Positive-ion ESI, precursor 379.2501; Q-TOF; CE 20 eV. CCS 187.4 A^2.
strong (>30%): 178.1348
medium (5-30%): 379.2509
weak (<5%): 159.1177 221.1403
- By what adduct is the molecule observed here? [M+H]+
- Proposed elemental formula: C23H30N4O
- Parent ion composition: C23H31N4O+
- Proposed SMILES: O=C(NC(c1ccccc1)C1CCCC1)N1CCN(Cc2ccccn2)CC1
